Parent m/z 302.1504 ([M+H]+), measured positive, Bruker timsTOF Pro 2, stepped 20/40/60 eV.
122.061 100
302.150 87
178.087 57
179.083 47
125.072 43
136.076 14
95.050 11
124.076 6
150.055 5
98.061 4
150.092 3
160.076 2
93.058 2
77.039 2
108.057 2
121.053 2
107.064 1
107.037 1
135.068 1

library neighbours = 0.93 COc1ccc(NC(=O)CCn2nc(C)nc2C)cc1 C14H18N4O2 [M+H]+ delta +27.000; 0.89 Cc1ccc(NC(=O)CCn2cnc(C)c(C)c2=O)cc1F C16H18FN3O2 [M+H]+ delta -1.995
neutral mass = 301.1426
formula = C16H19N3O3
precursor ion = C16H20N3O3+
fragments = 179.083 C9H11N2O2+; 178.087 C10H12NO2+; 150.055 C8H8NO2+; 136.076 C8H10NO+; 125.072 C6H9N2O+; 124.076 C7H10NO+; 122.061 C7H8NO+; 95.050 C6H7O+
groups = amide, methoxy, benzene ring, pyrimidine
smiles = COc1ccc(NC(=O)CCn2cnc(C)c(C)c2=O)cc1
name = 3-(4,5-dimethyl-6-oxo-1,6-dihydropyrimidin-1-yl)-N-(4-methoxyphenyl)propanamide
